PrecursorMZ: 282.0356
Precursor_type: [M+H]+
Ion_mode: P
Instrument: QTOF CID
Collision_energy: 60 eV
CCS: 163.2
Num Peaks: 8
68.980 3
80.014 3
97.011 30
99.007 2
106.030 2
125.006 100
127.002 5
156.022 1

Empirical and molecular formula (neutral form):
C13H12ClNO2S
What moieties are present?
amide; methoxy; benzene ring; thiophene; aryl chloride
Structure, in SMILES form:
COc1ccc(NC(=O)c2ccc(C)s2)cc1Cl
